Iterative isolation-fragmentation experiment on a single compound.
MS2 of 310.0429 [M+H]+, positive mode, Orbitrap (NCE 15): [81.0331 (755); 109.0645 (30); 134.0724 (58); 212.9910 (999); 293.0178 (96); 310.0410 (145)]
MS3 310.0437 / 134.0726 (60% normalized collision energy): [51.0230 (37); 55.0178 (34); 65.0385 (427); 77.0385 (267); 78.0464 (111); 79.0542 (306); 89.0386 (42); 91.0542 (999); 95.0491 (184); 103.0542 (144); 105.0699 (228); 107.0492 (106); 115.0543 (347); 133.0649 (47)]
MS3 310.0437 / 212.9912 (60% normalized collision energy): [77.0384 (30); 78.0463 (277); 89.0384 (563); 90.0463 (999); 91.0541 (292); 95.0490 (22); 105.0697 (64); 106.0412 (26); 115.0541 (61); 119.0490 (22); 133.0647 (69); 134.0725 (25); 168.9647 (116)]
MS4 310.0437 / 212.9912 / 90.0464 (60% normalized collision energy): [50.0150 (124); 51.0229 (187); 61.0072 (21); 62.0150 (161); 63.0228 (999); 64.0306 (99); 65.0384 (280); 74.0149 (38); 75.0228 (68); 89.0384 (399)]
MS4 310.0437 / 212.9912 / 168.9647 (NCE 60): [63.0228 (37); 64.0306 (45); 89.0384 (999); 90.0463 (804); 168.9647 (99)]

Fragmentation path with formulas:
C14H17BrNO2+, minus C5H7BrNO gives C9H10O+
C14H17BrNO2+, minus C5H7NO gives C9H10BrO+, minus C2H4BrO gives C7H6+
C14H17BrNO2+, minus C5H7NO gives C9H10BrO+, minus C2H4O gives C7H6Br+
Q: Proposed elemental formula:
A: C14H16BrNO2
Q: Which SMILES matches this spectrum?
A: CCOc1ccc(Br)cc1CNCc1ccco1
